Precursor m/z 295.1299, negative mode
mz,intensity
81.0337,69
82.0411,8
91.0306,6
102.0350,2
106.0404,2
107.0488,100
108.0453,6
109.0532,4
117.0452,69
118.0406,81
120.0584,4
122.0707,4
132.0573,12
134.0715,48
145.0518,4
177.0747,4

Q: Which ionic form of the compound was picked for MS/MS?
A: [M-H]-
Q: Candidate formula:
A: C15H16N6O
Q: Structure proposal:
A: O=C(c1cn2ccccc2n1)N1CCCCC1c1nc[nH]n1
Q: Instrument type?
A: Bruker timsTOF Pro 2
Q: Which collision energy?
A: 60 eV
Q: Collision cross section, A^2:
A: 174.0
